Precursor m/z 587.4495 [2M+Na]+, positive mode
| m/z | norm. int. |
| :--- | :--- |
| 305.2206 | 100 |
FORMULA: C16H30N2O2
FRAGMENTS: 305.2206 C16H30N2NaO2+
RDBE: 3
INSTRUMENT: Bruker timsTOF Pro 2
COLLISION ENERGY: 40 eV
CCS: 245.3
